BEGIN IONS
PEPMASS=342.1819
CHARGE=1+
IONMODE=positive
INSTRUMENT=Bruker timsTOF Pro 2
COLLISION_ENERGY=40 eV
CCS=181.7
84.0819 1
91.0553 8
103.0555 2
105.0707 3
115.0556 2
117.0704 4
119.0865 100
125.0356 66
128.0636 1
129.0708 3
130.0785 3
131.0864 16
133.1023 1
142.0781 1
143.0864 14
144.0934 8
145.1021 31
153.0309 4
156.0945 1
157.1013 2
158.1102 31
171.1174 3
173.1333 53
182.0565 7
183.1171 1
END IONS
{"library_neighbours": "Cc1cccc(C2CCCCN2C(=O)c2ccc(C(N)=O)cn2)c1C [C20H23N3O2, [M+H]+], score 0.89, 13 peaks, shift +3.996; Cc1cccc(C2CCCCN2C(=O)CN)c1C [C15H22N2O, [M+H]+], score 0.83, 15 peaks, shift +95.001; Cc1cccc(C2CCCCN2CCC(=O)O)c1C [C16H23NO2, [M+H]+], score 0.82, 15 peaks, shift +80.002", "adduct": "[M+H]+", "candidate_formulas": "C19H23N3O3 (+2.0 ppm), C13H24N7O2P (+5.0 ppm), C12H28N3O6P (+8.9 ppm); 42 CHNOPSFCl formulas within 10 ppm", "formula": "C19H23N3O3", "smiles": "Cc1cccc(C2CCCCN2C(=O)Cn2cc(C(=O)O)cn2)c1C"}
